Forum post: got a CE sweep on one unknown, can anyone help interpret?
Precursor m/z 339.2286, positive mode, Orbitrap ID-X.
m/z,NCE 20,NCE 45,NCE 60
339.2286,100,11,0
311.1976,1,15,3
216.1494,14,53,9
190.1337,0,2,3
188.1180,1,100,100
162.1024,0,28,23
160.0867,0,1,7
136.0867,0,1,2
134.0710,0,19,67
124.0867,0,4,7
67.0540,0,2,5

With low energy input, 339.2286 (C19H27N6+) is the prominent product ion; with high energy input, 188.1180 (C11H14N3+) is.
{"adduct": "[M+H]+", "formula": "C19H26N6", "smiles": "Cc1cnc(N(C)C2CCCN(c3cc(C4CCC4)ncn3)C2)nc1"}
